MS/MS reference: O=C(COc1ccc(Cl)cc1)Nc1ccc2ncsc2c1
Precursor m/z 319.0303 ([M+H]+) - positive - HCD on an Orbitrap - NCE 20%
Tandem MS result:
large [> 30 %]: 319.0304 [C15H12ClN2O2S+] | medium [5–30 %]: 191.0274 [C9H7N2OS+]; 192.0353 [C9H8N2OS+] | small [≤ 5 %]: 162.9736; 180.9843
